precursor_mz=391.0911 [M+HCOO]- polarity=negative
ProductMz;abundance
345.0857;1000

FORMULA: C18H13F3N2O2
RDBE: 12
SMILES: O=C(NCc1ccc(-c2ccco2)nc1)c1cccc(C(F)(F)F)c1
INSTRUMENT: Orbitrap ID-X
COLLISION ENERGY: NCE 15%
